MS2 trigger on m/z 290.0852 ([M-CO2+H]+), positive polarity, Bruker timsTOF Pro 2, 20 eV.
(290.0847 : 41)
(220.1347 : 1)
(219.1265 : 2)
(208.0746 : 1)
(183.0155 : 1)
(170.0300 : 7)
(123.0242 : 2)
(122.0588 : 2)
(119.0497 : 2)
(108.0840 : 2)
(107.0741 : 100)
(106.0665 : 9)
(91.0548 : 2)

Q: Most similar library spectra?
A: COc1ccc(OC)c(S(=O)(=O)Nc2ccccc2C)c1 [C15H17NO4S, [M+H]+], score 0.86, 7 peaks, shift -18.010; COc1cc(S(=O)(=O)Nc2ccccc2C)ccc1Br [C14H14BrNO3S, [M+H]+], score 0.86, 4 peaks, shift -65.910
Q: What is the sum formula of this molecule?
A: C16H15NO5S
Q: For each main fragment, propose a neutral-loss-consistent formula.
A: 107.0741 C7H9N+; 106.0665 C7H8N+
Q: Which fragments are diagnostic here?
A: 91.0548 = benzyl/tropylium
Q: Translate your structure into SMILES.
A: OC(=O)c1ccc(NS(=O)(=O)c2ccc3c(c2)COC3)cc1C
